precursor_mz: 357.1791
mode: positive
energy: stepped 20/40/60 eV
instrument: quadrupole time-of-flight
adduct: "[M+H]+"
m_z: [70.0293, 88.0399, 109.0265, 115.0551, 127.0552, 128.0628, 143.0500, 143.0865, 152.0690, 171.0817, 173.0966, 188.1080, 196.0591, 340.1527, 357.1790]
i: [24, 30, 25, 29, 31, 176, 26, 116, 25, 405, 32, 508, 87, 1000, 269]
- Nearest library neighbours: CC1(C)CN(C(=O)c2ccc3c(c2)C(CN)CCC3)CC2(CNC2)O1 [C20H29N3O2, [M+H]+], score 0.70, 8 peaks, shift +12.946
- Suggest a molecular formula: C18H23F3N2O2
- Fragment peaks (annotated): 340.1527 C18H21F3NO2+, 196.0591 C7H9F3NO2+, 173.0966 C12H13O+
- Candidate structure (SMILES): CC1C(C(F)(F)F)OCCN1C(=O)c1ccc2c(c1)C(CN)CCC2
